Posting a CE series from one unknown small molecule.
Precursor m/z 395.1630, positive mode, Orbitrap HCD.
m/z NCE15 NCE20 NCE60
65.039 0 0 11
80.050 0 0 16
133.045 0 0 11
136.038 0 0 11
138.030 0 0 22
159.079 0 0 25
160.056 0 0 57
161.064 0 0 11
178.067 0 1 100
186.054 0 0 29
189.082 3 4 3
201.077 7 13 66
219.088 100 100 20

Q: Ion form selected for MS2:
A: [M+H]+
Q: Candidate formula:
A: C20H19FN6O2
Q: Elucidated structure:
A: O=C(NO)c1cnc(N2CC3C(C2)C3NCc2ccc3cc(F)ccc3n2)nc1
Q: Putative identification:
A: Nanatinostat
